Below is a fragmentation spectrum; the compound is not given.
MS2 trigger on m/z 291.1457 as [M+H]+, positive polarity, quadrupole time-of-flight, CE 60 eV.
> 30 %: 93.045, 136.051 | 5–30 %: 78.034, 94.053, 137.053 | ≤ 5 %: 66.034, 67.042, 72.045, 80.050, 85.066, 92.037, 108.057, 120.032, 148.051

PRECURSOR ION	C14H19N4O3+
FRAGMENTS	148.051 C7H6N3O+; 136.051 C6H6N3O+; 108.057 C5H6N3+; 78.034 C5H4N+; 72.045 C3H6NO+
FORMULA	C14H18N4O3
RDBE	8
GROUPS	amide; pyridine
SMILES	CC1(NC(=O)CCn2nc3ccccn3c2=O)CCOC1
